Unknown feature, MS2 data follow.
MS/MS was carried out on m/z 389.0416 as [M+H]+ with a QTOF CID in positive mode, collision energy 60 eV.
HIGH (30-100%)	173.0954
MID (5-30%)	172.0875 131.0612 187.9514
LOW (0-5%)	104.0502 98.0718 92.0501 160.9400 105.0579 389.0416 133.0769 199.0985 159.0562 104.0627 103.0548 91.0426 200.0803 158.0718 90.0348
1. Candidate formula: C17H14BrFN4O
2. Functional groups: amide, benzene ring, aryl fluoride, aryl bromide
3. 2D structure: Cc1nc(C)n(-c2ccc(C(=O)Nc3ccc(Br)cc3F)cc2)n1
4. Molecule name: N-(4-bromo-2-fluorophenyl)-4-(3,5-dimethyl-1H-1,2,4-triazol-1-yl)benzamide
